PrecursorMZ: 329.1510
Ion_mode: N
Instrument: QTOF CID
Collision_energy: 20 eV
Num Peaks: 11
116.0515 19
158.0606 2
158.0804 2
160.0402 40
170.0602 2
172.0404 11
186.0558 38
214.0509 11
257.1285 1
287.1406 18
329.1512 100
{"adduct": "[M-H]-", "formula": "C18H22N2O4", "rdbe": "9", "smiles": "CC1CN(C(=O)C(C)OC(=O)c2cc3ccccc3[nH]2)CC(C)O1"}
